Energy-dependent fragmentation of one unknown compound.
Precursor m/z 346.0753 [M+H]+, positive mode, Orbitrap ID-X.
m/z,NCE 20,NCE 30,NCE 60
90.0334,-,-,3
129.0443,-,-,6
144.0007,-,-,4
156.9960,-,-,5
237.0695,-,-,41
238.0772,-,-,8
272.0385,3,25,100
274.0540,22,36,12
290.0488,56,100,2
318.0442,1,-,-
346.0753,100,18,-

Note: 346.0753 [C17H14ClFN3O2+] is the top peak at low CE, replaced by 272.0385 [C14H8ClFN3+] once the energy is high.
Identify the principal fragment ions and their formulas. 290.0488 C14H10ClFN3O+; 274.0540 C14H10ClFN3+; 272.0385 C14H8ClFN3+. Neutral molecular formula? C17H13ClFN3O2. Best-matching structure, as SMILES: CCOC(=O)c1nc(Nc2ccc(F)c(Cl)c2)c2ccccc2n1.
